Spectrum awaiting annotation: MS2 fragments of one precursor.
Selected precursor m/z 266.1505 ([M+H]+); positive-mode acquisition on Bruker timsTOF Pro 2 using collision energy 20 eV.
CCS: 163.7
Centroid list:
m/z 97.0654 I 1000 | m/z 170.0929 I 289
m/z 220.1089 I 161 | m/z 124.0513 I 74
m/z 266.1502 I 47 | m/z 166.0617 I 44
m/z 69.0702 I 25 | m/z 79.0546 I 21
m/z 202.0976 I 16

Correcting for [M+H]+, the parent compound comes out at 266.1505 - 1.0073 = 265.1432 Da.
Mass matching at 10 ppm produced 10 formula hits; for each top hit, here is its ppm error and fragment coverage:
C13H19N3O3 +2.2 ppm, 99%
C11H21F2N3S +3.0 ppm, 94%
C11H24NO4P -4.0 ppm, 99%
C8H20ClN7O +5.4 ppm, 94%
C7H20N7O2P +6.1 ppm, 93%
Rather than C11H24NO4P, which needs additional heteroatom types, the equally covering C13H19N3O3 is selected (+2.2 ppm, RDBE 6).
Candidate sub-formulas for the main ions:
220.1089 C11H14N3O2+, loss of ethanol (C2H6O)
170.0929 C7H12N3O2+, loss of C6H8O
166.0617 C7H8N3O2+, loss of C6H12O
124.0513 C5H6N3O+, loss of C8H14O2
97.0654 C6H9O+, loss of C7H11N3O2
Cleavage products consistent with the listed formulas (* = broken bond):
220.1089 *C(=O)c1cn(C)nc1NC(=O)C1CC1(C)C
170.0929 *Nc1nn(C)cc1C(=O)OCC
166.0617 *Nc1nn(C)cc1C(=O)OCC
97.0654 *C(=O)C1CC1(C)C
So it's CCOC(=O)c1cn(C)nc1NC(=O)C1CC1(C)C, which fits C13H19N3O3.
